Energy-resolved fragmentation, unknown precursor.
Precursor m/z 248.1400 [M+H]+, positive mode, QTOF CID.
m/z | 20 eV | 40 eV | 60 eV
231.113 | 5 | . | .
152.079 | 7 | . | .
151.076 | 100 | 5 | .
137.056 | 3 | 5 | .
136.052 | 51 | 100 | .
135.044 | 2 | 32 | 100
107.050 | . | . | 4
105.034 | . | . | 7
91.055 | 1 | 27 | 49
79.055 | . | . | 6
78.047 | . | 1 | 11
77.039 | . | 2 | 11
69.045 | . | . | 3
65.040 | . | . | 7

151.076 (C9H11O2+) is most intense at low collision energy but is overtaken by 135.044 (C8H7O2+) at high collision energy.
formula: C13H17N3O2
smiles: N(Cc1ncc[nH]1)Cc1cccc(OC)c1OC
name: [(2,3-dimethoxyphenyl)methyl][(1H-imidazol-2-yl)methyl]amine
